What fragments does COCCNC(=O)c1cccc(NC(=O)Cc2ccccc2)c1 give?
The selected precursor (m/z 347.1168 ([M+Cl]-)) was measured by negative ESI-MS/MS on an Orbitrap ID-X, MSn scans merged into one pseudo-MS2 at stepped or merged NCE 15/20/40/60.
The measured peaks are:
91.0553(20);
92.0506(28);
187.0512(16);
219.0773(100);
311.1400(76);
347.1164(42)
